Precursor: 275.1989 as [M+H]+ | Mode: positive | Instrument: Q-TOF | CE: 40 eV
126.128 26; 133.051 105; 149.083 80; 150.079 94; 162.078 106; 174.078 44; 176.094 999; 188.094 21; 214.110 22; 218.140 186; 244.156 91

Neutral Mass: 274.1906
Candidate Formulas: C11H23FN6O (-0.4 ppm), C16H25F3 (+2.9 ppm), C14H22N6 (+3.8 ppm); 7 CHNOPSFCl formulas within 10 ppm
Formula: C14H22N6
Fragments: 218.140 C11H16N5+, 176.094 C8H10N5+, 162.078 C7H8N5+, 150.079 C6H8N5+, 133.051 C6H5N4+
Rdbe: 7
Smiles: CC(C)C1CN(C)CCN1c1ncnc2c1cnn2C
